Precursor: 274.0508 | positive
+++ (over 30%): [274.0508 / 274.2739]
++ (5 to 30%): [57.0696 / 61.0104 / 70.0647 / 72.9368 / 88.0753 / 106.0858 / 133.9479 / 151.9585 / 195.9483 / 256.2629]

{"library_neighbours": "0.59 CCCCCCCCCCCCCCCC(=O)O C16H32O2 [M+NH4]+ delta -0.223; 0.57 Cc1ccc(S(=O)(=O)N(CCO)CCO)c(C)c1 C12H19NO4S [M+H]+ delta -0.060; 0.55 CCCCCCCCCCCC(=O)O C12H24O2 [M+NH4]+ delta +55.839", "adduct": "[M+Na]+", "neutral_mass": "251.0616", "formula": "C12H13NO3S", "fragments": "57.0696 C4H9+", "smiles": "c1cccc2c(=O)n(C(C(=O)O)C(C)C)sc12", "instrument": "Orbitrap ID-X", "collision_energy": "merged NCE 20/30/60"}
